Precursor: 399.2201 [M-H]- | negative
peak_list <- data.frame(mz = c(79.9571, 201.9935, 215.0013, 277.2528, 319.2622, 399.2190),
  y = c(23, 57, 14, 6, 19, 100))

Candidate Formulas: C22H29FN4O2 (-0.2 ppm), C15H29FN10S (-1.9 ppm), C21H36O5S (-2.4 ppm), C16H35Cl2FN6 (-2.6 ppm), C12H30F2N10OS (-4.8 ppm); 34 CHNOPSFCl formulas within 5 ppm
Formula: C21H36O5S
Neutral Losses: O3S (sulfur trioxide) to 319.2622
Diagnostic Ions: 79.9571 = SO3 radical anion
Smiles: CC(C)CCCCCCCCCCCCc1cc(O)cc(OS(=O)(=O)O)c1
Name: Panosialin wA
Main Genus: Streptomyces
Instrument: Orbitrap ID-X
Collision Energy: NCE 20/60 merged
